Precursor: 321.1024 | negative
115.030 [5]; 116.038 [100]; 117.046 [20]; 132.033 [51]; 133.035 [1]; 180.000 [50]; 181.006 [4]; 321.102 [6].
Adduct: [M-H]-
Candidate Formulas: C14H18N4O3S (-0.9 ppm), C15H11FN8 (+1.9 ppm), C14H15F5N2O (-2.4 ppm), C10H19F4N2O3P (+8.5 ppm); 59 CHNOPSFCl formulas within 10 ppm
Formula: C14H18N4O3S
Smiles: CNC(=O)C1CCCCN1S(=O)(=O)c1c[nH]c2ncccc12
Name: N-methyl-1-{1H-pyrrolo[2,3-b]pyridine-3-sulfonyl}piperidine-2-carboxamide
Instrument: Bruker timsTOF Pro 2
Collision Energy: 40 eV
Ccs: 167.8
